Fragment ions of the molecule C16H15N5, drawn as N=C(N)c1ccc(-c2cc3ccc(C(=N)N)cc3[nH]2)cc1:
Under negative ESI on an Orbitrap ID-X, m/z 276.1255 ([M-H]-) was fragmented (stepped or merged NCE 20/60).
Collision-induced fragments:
m/z: 276.125 Int.: 100 C16H14N5-;
m/z: 242.072 Int.: 55 C16H8N3-;
m/z: 259.098 Int.: 28 C16H11N4-;
m/z: 217.076 Int.: 8 C15H9N2-;
m/z: 234.104 Int.: 3 C15H12N3-
